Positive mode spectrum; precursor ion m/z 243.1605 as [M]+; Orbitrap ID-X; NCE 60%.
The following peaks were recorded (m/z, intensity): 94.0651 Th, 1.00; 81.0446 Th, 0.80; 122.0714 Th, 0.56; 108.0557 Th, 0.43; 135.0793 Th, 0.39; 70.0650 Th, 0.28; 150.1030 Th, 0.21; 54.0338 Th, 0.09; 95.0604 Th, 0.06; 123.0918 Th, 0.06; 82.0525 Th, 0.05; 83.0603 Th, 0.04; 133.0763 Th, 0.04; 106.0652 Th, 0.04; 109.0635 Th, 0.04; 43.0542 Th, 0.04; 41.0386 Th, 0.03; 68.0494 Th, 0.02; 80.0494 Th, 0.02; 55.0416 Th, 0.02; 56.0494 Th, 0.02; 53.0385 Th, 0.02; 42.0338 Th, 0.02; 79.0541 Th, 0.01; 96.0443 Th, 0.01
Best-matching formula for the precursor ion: C14H19N4+. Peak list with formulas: 150.1030 C8H12N3+; 135.0793 C7H9N3+; 133.0763 C8H9N2+; 123.0918 C7H11N2+; 122.0714 C6H8N3+; 108.0557 C5H6N3+; 106.0652 C7H8N+; 94.0651 C6H8N+. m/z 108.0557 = C5H6N3+. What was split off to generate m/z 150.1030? C6H7N. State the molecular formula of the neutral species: C14H19N4+. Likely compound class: Pyrimidines and pyrimidine derivatives. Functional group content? aniline nitrogen; pyridine; pyrimidine. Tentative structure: CCCc1ncc(C[n+]2ccccc2C)c(N)n1. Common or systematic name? amprolium.
